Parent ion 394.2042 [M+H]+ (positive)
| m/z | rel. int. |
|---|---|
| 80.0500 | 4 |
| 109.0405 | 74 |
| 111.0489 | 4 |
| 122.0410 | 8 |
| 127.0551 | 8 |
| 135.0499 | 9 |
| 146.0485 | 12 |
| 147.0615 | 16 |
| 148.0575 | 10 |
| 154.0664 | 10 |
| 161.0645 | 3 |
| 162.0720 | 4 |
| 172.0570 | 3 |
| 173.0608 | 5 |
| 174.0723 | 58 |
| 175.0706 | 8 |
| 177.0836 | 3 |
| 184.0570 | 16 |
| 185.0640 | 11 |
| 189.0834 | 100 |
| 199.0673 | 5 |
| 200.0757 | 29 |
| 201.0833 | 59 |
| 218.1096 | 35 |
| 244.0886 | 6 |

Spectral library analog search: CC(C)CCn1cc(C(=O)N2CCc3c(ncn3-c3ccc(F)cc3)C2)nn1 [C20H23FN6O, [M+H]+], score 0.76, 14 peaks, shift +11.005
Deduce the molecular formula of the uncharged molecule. C22H24FN5O
Major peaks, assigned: 218.1096 C12H13FN3+; 201.0833 C12H10FN2+; 200.0757 C12H9FN2+; 189.0834 C11H10FN2+; 185.0640 C12H8FN+; 184.0570 C12H7FN+; 174.0723 C11H9FN+; 109.0405 C5H5N2O+
Substructures: amide; benzene ring; imidazole; pyrazole; aryl fluoride
Structure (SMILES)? Cc1cc(C(=O)N2CCc3c(ncn3-c3ccc(F)cc3)C2)nn1C(C)C1CC1
Instrument: Bruker timsTOF Pro 2
CE: 60 eV
CCS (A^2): 202.4
